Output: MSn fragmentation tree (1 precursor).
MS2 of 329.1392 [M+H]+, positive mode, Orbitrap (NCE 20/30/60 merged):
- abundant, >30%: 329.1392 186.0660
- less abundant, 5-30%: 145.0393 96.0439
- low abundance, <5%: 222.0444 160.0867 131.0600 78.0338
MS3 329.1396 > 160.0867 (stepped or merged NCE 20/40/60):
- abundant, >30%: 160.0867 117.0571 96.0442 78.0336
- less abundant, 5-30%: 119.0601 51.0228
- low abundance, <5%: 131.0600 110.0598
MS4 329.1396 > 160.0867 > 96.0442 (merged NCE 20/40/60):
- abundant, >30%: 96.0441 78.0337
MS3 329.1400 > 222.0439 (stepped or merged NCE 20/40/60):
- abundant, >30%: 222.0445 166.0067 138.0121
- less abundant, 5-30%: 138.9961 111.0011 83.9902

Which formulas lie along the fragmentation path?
C20H17N4O+ -(C11H7NO)-> C9H10N3+
- Formula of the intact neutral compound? C20H16N4O
- In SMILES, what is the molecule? Cc1c(C(=O)Nc2ccc3ccccc3c2)cnn1-c1ccccn1
